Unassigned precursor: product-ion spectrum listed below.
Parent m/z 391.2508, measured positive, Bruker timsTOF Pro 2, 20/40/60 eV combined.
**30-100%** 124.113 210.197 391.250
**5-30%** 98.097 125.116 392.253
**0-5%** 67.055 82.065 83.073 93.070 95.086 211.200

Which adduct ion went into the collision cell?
[M+H]+
Provide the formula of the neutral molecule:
C21H31FN4O2
Which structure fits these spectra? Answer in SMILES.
COc1ccc(CNC(=O)N2CCN(C3CC4CCC(C3)N4C)CC2)cc1F
